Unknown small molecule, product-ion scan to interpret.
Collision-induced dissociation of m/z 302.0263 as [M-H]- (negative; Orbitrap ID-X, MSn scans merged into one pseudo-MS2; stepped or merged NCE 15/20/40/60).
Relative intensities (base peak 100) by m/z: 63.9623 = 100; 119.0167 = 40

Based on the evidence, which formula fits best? C12H14ClNO4S
Connectivity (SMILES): O=C(O)C(NS(=O)(=O)CC1CC1)c1ccc(Cl)cc1
